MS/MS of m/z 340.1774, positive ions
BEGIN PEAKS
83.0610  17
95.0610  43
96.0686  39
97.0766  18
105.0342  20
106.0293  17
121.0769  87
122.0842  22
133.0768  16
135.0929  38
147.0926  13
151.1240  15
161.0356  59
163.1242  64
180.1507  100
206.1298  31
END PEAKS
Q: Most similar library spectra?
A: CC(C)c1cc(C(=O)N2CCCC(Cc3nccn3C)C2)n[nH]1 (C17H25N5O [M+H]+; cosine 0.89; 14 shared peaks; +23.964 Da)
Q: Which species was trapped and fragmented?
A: [M+H]+
Q: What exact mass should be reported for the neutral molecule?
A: 339.1695
Q: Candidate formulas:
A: C15H30FNO2S2 (-0.2 ppm), C13H24F3N5S (-1.0 ppm), C18H21N5O2 (+1.8 ppm), C12H26ClN5O4 (+8.2 ppm), C11H26N5O5P (+8.8 ppm); 33 CHNOPSFCl formulas within 10 ppm
Q: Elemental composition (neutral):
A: C18H21N5O2
Q: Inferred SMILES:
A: Cn1ccnc1CC1CCCN(C(=O)c2cc(-c3ccco3)[nH]n2)C1
Q: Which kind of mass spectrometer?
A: Bruker timsTOF Pro 2
Q: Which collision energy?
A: 60 eV
Q: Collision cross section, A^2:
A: 183.6
